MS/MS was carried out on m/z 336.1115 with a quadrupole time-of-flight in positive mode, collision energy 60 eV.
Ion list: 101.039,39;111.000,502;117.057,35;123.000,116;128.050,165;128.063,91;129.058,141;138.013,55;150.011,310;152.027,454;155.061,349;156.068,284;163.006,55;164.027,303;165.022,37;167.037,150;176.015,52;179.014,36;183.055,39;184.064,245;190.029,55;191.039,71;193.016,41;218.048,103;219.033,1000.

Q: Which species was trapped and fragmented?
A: [M+H]+
Q: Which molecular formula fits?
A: C16H18ClN3O3
Q: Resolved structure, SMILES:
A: Cc1c(C(=O)NC2(CO)CCOC2)cnn1-c1cccc(Cl)c1
